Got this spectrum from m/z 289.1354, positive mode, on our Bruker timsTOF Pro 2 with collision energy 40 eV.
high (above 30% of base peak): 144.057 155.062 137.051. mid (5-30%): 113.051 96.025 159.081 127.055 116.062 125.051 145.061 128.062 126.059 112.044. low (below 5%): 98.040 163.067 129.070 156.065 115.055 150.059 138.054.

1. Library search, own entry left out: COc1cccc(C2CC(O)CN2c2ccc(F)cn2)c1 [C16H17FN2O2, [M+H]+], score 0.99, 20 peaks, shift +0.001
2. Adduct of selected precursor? [M+H]+
3. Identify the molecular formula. C16H17FN2O2
4. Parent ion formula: C16H18FN2O2+
5. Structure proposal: COc1cccc(C2CC(O)CN2c2ncccc2F)c1
